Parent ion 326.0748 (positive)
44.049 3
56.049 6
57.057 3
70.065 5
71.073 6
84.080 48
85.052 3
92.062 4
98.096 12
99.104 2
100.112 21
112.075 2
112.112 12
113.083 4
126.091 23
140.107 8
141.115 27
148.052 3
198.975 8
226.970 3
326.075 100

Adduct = [M+H]+
Formula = C15H20BrNO2
Precursor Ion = C15H21BrNO2+
Fragments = 141.115 C8H15NO+, 126.091 C7H12NO+, 84.080 C5H10N+
Diagnostic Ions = 84.080 = tetrahydropyridinium (piperidine type)
Smiles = Cc1cc(OCC(=O)N2CCC(C)CC2)ccc1Br
Instrument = Orbitrap ID-X
Collision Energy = merged NCE 20/30/60
